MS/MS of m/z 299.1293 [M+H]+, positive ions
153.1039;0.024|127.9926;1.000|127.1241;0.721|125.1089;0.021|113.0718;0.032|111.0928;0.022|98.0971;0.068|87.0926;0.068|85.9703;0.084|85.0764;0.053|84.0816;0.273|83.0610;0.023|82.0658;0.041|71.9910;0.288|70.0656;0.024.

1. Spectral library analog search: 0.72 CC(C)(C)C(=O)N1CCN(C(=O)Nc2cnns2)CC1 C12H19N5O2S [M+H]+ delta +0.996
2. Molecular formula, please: C11H18N6O2S
3. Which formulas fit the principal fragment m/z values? 127.9926 C3H2N3OS+; 127.1241 C7H15N2+; 98.0971 C6H12N+; 87.0926 C4H11N2+; 84.0816 C5H10N+
4. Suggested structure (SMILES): CC(C)(C(N)=O)N1CCN(C(=O)Nc2cnns2)CC1
5. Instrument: Bruker timsTOF Pro 2
6. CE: 60 eV
7. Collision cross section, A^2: 171.7
